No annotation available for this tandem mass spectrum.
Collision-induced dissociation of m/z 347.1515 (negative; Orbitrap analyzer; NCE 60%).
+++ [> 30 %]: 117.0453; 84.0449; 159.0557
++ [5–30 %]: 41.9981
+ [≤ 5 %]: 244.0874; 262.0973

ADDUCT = [M-H]-
FORMULA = C20H20N4O2
NAME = N-[2-(2-oxopyrrolidin-1-yl)-1-phenylethyl]-1H-indazole-7-carboxamide
SMILES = O=C(NC(CN1CCCC1=O)c1ccccc1)c1cccc2cn[nH]c12
